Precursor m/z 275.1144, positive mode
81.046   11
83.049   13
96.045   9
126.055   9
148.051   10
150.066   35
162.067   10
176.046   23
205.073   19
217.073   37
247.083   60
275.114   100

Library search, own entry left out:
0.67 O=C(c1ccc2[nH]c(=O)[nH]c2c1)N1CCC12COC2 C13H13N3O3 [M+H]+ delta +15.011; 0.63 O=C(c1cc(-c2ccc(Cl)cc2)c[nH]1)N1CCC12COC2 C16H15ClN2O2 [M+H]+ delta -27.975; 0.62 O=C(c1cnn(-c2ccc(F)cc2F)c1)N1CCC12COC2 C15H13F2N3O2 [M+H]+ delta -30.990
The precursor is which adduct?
[M+H]+
Formulas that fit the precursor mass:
C13H14N4O3 (+1.9 ppm), C10H15FN4O4 (-2.2 ppm), C11H16F2N4S (+2.7 ppm); 27 CHNOPSFCl formulas within 10 ppm
Which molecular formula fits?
C13H14N4O3
Detected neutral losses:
C2H4 (ethylene) to 247.083
Structure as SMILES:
c1(Cn2cccn2)cc(C(=O)N2CCC23COC3)no1
MS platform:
Bruker timsTOF Pro 2
Which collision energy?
20 eV
CCS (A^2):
158.5
